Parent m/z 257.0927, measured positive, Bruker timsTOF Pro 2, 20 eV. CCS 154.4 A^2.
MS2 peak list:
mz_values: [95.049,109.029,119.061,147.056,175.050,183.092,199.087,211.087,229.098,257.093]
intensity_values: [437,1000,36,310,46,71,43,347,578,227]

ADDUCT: [M+H]+
FORMULA: C14H12N2O3
SMILES: Cc1ccc(C(=O)N2CC(=O)Nc3ccccc32)o1
NAME: 4-(5-methylfuran-2-carbonyl)-1,2,3,4-tetrahydroquinoxalin-2-one
